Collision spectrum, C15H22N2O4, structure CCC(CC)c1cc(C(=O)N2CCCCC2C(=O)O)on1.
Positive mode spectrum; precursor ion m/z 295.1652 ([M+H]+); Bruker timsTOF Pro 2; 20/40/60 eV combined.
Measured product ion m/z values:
**w (≤ 5 %)** 138.092 [C8H12NO+], 166.087 [C9H12NO2+], 295.166 [C15H23N2O4+]
**m (5–30 %)** 84.081 [C5H10N+], 179.083 [C9H11N2O2+]
**s (> 30 %)** 249.161 [C14H21N2O2+]
Ion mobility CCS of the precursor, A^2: 173.2
